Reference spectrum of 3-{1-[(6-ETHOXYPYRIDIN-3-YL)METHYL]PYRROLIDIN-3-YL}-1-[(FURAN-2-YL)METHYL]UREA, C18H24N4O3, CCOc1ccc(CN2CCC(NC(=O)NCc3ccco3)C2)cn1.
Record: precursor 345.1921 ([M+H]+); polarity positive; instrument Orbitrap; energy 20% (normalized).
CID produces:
70.065 13 C4H8N+
108.044 7 C6H6NO+
119.049 5 C8H7O+
136.076 100 C8H10NO+
138.091 2
203.118 17 C12H15N2O+
222.160 60 C12H20N3O+
233.129 3 C13H17N2O2+
248.140 5 C13H18N3O2+
345.192 57 C18H25N4O3+
